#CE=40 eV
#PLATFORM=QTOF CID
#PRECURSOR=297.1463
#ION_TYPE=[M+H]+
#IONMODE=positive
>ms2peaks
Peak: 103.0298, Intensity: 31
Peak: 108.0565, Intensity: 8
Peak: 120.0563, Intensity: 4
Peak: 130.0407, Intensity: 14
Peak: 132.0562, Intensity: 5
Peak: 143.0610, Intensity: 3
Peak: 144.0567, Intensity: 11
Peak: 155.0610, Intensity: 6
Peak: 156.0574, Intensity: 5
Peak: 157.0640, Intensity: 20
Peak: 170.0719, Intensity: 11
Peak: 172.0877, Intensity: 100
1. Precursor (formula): C15H17N6O+
2. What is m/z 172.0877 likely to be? C10H10N3+
3. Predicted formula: C15H16N6O
4. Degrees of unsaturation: 11
5. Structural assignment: CC(=O)Nc1ccn(C2CCN(c3ccc(C#N)cn3)C2)n1
